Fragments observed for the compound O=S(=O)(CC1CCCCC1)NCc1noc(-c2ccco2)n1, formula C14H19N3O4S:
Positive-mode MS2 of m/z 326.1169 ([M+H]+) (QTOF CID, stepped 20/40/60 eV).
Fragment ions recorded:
mz,intensity,formula
326.118,100,C14H20N3O4S+
95.086,55,C7H11+
97.102,53,C7H13+
166.062,38,C7H8N3O2+
95.014,16,
137.035,12,C6H5N2O2+
126.128,10,
212.014,10,C7H6N3O3S+
165.054,5,
190.091,5,C8H16NO2S+
Collision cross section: 176.4
